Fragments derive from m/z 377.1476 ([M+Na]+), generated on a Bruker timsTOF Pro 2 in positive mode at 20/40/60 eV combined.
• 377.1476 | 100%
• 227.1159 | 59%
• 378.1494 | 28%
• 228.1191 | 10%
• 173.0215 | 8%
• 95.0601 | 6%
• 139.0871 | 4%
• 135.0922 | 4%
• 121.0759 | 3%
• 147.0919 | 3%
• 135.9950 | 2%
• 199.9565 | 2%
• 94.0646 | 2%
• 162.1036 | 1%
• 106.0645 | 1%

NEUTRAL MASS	354.1580
FORMULA	C20H22N2O4
SMILES	c1ccc(CN2CCCC2=O)cc1CNC(=O)c1cccc(OC)c1O
NAME	2-hydroxy-3-methoxy-N-({3-[(2-oxopyrrolidin-1-yl)methyl]phenyl}methyl)benzamide
